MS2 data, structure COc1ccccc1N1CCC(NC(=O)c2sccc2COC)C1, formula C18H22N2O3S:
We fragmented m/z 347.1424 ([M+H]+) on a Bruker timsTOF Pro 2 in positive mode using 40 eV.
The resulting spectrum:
less abundant at m/z 133.053 [C8H7NO+] / 160.076 [C10H10NO+] / 161.084 [C10H11NO+].
abundant at m/z 125.006 [C6H5OS+] / 155.017 [C7H7O2S+] / 174.092 [C11H12NO+] / 176.108 [C11H14NO+] / 217.098 [C12H13N2O2+].
